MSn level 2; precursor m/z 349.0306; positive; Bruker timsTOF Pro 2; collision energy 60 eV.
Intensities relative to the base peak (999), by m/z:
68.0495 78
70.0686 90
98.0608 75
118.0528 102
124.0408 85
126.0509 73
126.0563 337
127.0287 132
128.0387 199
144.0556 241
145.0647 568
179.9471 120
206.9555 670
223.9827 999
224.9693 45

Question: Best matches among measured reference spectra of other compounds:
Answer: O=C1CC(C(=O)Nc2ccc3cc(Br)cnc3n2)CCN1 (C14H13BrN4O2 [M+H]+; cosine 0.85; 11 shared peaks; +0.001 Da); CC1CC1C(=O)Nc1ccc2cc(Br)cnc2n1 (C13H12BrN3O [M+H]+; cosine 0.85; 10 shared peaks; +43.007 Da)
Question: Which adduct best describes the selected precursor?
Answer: [M+H]+
Question: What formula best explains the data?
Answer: C14H13BrN4O2
Question: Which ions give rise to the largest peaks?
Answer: 223.9827 C8H7BrN3+; 206.9555 C8H4BrN2+; 144.0556 C8H6N3+; 128.0387 C8H4N2+; 126.0563 C6H8NO2+
Question: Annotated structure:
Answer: CN1CCC(C(=O)Nc2ccc3cc(Br)cnc3n2)C1=O
